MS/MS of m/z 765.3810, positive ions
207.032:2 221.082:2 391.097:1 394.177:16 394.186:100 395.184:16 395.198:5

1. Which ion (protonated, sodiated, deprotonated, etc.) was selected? [2M+Na]+
2. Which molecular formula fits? C19H25N5O3
3. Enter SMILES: Cn1nccc1N1CCCC(N2C(=O)C3CC4CCCCC4N3C2=O)C1=O
4. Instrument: Bruker timsTOF Pro 2
5. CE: 60 eV
6. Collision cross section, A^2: 264.1
